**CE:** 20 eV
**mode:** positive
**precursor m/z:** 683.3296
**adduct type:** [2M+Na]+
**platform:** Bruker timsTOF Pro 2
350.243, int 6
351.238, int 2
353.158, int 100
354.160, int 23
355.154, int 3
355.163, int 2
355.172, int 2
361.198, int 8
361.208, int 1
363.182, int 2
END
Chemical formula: C17H22N4O3
What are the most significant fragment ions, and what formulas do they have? 353.158 C17H22N4NaO3+
